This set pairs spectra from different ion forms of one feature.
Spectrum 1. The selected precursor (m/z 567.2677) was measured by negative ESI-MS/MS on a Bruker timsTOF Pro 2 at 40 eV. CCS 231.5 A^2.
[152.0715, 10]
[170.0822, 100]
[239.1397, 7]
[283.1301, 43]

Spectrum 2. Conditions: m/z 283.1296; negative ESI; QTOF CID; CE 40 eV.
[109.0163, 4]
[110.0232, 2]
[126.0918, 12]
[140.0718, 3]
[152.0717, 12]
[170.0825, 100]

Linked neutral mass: 284.1375 from 567.2677 as [2M-H]-; 284.1369 from 283.1296 as [M-H]-
1. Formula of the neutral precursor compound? C13H20N2O5
2. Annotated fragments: from the [2M-H]- precursor, 283.1301 C13H19N2O5-, 239.1397 C12H19N2O3-, 170.0822 C8H12NO3-, 152.0715 C8H10NO2-
3. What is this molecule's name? 4-[5-oxo-1-(propan-2-yl)pyrrolidine-3-carbonyl]morpholine-3-carboxylic acid
4. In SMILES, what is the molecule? CC(C)N1CC(C(=O)N2CCOCC2C(=O)O)CC1=O
